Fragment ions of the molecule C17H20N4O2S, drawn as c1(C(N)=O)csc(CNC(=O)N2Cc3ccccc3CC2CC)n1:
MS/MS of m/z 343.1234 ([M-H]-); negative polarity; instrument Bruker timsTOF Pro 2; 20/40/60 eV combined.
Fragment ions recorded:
peak_list = [(83.9920, 559, "C3H2NS-"), (126.9970, 999, "C4H3N2OS-"), (182.0033, 222, "C6H4N3O2S-"), (266.1292, 23), (300.1180, 83, "C16H18N3OS-"), (343.1239, 695, "C17H19N4O2S-")]
